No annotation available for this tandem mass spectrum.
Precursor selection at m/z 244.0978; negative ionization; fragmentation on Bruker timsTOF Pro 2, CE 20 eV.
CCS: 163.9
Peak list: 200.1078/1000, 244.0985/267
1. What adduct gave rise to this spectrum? [M-H]-
2. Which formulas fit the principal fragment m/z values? 200.1078 C13H14NO-
3. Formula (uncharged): C14H15NO3
4. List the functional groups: carboxylic acid; amide; benzene ring
5. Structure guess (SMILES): C=C1CCN(C(=O)c2cccc(C(=O)O)c2)CC1
